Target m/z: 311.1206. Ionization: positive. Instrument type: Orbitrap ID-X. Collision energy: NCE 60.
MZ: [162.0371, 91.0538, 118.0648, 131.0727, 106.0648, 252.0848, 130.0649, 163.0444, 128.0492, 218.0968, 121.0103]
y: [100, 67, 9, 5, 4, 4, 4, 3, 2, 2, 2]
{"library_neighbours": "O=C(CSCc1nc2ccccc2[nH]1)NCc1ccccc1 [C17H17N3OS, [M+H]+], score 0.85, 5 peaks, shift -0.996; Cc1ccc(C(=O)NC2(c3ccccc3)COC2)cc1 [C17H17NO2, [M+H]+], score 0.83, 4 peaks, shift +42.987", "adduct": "[M+H]+", "candidate_formulas": "C10H14N8O4 (-1.5 ppm), C18H18N2OS (-2.1 ppm), C20H19ClO (+2.8 ppm); 24 CHNOPSFCl formulas within 5 ppm", "formula": "C18H18N2OS", "precursor_ion": "C18H19N2OS+", "fragments": "162.0371 C9H8NS+, 118.0648 C8H8N+, 91.0538 C7H7+", "smiles": "Cn1cc(SCC(=O)NCc2ccccc2)c2ccccc21"}
